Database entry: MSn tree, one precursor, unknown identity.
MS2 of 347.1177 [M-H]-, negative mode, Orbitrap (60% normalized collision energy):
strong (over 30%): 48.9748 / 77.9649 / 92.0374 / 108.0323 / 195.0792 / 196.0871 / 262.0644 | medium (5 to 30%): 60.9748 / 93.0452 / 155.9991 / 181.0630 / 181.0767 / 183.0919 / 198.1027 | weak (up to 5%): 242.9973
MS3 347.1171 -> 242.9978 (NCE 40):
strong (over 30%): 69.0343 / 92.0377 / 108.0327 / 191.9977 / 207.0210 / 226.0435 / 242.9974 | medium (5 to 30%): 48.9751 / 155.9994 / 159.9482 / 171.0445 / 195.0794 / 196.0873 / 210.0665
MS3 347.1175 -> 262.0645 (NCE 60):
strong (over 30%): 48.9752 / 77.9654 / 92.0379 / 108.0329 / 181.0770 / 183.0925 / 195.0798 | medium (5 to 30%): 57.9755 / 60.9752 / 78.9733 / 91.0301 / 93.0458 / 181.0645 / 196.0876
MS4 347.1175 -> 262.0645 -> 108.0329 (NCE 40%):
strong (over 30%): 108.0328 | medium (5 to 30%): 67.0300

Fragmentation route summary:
C16H19N4O3S- -(C4H7NO)-> C12H12N3O2S-
Formula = C16H20N4O3S
Class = Pyridines and derivatives / Pyridinesulfonamides
Name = Torasemide
Smiles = n1ccc(Nc2cccc(C)c2)c(S(=O)(=O)NC(=O)NC(C)C)c1
